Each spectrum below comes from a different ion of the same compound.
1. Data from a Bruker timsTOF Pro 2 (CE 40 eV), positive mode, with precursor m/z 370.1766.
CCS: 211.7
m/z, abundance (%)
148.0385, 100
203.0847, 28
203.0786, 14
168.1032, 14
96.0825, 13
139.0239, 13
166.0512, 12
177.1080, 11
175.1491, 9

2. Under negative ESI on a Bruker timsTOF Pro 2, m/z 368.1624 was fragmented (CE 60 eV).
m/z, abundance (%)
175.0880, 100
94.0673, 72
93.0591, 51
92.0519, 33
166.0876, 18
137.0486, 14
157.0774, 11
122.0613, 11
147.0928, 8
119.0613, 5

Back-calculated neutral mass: 369.1693 from 370.1766 as [M+H]+, 369.1697 from 368.1624 as [M-H]-.
- Determine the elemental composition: C20H23N3O4
- Peak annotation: from the [M+H]+ precursor, 203.0786 C11H11N2O2+; 148.0385 C8H6NO2+
- Tentative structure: CCOC(=O)c1c(C)[nH]c(C(=O)Nc2cccc(N3CCCC3=O)c2)c1C
